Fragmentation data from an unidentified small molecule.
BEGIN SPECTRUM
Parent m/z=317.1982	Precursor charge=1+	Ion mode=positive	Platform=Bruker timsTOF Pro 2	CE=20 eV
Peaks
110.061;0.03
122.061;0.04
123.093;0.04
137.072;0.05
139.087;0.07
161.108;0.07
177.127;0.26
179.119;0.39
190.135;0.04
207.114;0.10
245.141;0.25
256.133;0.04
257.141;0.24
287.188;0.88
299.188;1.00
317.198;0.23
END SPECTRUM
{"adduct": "[M+H]+", "neutral_mass": "316.1899", "precursor_ion": "C17H25N4O2+", "fragments": "299.188 C17H23N4O+; 287.188 C16H23N4O+; 257.141 C14H17N4O+; 245.141 C13H17N4O+; 179.119 C10H15N2O+", "neutral_losses": "H2O (water) to 299.188, CH2O (formaldehyde) to 287.188", "formula": "C17H24N4O2", "rdbe": "8", "groups": "methoxy, secondary amine, pyridine, pyrazole", "smiles": "COc1cccc(CNC2CCOC2c2ccnn2C(C)C)n1"}
